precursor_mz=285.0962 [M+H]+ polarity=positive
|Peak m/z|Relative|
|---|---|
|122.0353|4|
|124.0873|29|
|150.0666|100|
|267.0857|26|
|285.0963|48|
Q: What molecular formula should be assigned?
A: C12H11F3N4O
Q: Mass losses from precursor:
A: H2O (water) to 267.0857
Q: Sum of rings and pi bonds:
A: 8
Q: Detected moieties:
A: amide, pyrazole, trifluoromethyl
Q: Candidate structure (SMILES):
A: O=C(Nc1cc(C2CC2)n[nH]1)c1ccc(C(F)(F)F)[nH]1
Q: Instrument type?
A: Bruker timsTOF Pro 2
Q: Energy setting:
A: 20 eV
Q: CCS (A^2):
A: 166.2
